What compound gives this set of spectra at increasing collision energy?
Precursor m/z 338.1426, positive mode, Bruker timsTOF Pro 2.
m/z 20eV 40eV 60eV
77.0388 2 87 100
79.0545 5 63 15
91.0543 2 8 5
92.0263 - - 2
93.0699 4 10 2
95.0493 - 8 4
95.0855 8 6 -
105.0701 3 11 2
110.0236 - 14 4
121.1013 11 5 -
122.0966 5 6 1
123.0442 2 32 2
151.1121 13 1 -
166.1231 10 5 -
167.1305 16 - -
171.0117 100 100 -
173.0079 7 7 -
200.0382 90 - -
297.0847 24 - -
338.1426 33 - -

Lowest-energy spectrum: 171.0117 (C7H7O3S+) on top. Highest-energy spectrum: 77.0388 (C6H5+) on top.
{"adduct": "[M+H]+", "formula": "C17H23NO4S", "smiles": "COc1ccccc1S(=O)(=O)N1CC2(CCOCC2)C1C1CC1"}
